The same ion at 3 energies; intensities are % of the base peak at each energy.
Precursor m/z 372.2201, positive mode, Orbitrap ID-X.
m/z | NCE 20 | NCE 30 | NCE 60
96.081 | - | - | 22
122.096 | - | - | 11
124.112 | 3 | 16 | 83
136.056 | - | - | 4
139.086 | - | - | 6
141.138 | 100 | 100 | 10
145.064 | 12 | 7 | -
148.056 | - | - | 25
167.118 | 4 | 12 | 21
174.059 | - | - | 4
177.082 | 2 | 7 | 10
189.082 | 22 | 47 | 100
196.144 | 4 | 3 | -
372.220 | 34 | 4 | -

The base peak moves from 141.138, C8H17N2+, at the lowest energy to 189.082, C11H10FN2+, at the highest.
- Which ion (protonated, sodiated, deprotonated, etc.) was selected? [M+H]+
- Exercise: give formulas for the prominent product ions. 189.082 C11H10FN2+, 167.118 C9H15N2O+, 141.138 C8H17N2+, 124.112 C8H14N+, 122.096 C8H12N+, 96.081 C6H10N+
- Proposed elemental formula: C20H26FN5O
- Best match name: 3-{[1-(4-fluorophenyl)-3-methyl-1H-pyrazol-4-yl]methyl}-1-(octahydroindolizin-1-yl)urea
- SMILES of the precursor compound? Cc1nn(-c2ccc(F)cc2)cc1CNC(=O)NC1CCN2CCCCC12
